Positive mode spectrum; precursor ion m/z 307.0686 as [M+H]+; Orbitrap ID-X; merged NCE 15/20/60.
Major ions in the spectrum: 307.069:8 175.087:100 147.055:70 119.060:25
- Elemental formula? C13H14N4OS2
- Structure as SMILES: Cc1nnc(SCCCn2c(=O)[nH]c3ccccc32)s1
